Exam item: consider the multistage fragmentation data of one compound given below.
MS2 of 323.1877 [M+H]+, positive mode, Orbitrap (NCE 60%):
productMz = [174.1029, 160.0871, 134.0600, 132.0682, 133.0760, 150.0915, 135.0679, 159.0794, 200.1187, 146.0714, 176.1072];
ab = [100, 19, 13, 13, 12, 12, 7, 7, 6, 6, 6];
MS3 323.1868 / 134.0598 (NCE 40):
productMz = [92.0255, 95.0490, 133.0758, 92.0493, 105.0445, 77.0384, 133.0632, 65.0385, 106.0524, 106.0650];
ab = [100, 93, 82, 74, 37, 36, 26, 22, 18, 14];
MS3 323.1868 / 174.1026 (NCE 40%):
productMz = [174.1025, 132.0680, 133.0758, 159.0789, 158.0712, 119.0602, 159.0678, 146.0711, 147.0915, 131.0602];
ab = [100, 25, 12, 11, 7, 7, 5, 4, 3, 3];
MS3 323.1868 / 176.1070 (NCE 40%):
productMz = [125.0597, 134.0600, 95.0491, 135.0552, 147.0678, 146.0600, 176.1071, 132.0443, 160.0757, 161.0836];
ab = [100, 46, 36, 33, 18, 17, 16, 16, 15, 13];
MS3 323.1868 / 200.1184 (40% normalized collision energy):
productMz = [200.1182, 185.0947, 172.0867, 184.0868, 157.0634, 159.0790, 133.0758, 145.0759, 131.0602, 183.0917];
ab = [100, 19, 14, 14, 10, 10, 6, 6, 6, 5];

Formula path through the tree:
C19H23N4O+, minus C11H15N3 gives C8H8NO+
C19H23N4O+, minus C9H11NO gives C10H12N3+
C19H23N4O+, minus C8H9N3 gives C11H14NO+
C19H23N4O+, minus C7H9NO gives C12H14N3+
Formula: C19H22N4O
Name: 2-[4-(3-methoxyphenyl)piperazin-1-yl]-1-methyl-1H-1,3-benzodiazole
Smiles: COc1cccc(N2CCN(c3nc4ccccc4n3C)CC2)c1
